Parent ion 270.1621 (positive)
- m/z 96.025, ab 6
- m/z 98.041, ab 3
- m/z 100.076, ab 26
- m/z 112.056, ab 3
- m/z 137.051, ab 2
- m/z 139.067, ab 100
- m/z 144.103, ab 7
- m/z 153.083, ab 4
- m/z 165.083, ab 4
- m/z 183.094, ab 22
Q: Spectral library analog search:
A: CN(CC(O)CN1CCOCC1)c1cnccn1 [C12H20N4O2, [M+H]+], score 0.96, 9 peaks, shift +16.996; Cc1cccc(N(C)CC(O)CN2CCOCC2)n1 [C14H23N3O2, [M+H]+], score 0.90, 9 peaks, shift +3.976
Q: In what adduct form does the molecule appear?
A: [M+H]+
Q: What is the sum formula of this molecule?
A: C13H20FN3O2
Q: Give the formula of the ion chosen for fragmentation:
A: C13H21FN3O2+
Q: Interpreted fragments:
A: 183.094 C9H12FN2O+, 139.067 C7H8FN2+, 100.076 C5H10NO+
Q: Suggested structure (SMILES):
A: CN(CC(O)CN1CCOCC1)c1ccc(F)cn1
Q: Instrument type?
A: Bruker timsTOF Pro 2
Q: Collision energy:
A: 40 eV
Q: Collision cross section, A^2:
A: 157.2
